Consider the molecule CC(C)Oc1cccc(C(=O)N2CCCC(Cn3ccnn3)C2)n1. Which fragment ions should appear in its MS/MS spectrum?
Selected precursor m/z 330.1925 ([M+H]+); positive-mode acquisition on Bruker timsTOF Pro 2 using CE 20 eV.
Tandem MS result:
mz = { 94.0293, 96.0814, 122.0244, 151.0508, 165.0665, 205.0982, 217.0978, 219.1135, 230.1295, 231.1204, 260.1400, 288.1461, 330.1931 };
intensity = { 3, 2, 10, 2, 3, 6, 4, 48, 22, 7, 13, 100, 20 };
